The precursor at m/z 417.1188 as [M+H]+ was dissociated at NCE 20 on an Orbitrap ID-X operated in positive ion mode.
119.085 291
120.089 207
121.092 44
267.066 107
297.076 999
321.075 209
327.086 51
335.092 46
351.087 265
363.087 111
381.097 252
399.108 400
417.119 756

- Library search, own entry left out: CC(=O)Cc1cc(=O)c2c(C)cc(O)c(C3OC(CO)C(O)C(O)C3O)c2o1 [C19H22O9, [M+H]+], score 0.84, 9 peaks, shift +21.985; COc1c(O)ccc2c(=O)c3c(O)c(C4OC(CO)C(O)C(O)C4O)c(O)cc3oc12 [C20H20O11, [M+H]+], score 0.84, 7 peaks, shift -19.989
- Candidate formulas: C13H23F6N2O2PS (-1.6 ppm), C21H20O9 (+1.9 ppm), C9H21ClF4N8O2S (-4.2 ppm); 112 CHNOPSFCl formulas within 5 ppm
- Write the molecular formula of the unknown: C21H20O9
- Main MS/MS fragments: 399.108 C21H19O8+; 381.097 C21H17O7+; 363.087 C21H15O6+; 351.087 C20H15O6+; 327.086 C18H15O6+; 321.075 C19H13O5+; 297.076 C17H13O5+; 267.066 C16H11O4+
- Compound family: Phenylpropanoids and polyketides > Isoflavonoids > Isoflavonoid C-glycosides
- What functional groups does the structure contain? phenol, alcohol, benzene ring
- Candidate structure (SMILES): O=c1c(-c2ccc(O)cc2)coc2c(C3OC(CO)C(O)C(O)C3O)c(O)ccc12
- Assigned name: Puerarin
